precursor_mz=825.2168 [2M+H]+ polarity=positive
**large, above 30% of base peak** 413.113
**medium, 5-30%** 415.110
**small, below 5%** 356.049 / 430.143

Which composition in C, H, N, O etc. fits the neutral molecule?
C19H17ClN6O3
What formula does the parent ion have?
C38H35Cl2N12O6+
MS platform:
Bruker timsTOF Pro 2
CE:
20 eV
Collision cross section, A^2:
283.5
